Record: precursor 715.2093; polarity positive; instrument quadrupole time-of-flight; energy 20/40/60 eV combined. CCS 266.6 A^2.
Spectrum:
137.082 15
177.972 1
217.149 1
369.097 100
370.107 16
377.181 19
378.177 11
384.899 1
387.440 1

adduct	[2M+Na]+
neutral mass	346.1100
formula	C16H18N4O3S
precursor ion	C32H36N8NaO6S2+
smiles	CN1CCn2nc(NS(=O)(=O)c3ccc4c(c3)CCC4)cc2C1=O
